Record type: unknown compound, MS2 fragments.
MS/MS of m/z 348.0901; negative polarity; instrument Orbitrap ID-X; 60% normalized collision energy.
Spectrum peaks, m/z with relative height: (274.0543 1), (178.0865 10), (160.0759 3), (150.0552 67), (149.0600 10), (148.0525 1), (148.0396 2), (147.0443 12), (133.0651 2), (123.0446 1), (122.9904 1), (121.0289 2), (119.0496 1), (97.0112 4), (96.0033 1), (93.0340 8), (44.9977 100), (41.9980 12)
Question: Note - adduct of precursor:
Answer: [M+HCOO]-
Question: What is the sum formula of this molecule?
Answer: C16H17NO3S
Question: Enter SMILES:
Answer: O=C(Cc1cccs1)NCC1(O)CCOc2ccccc21
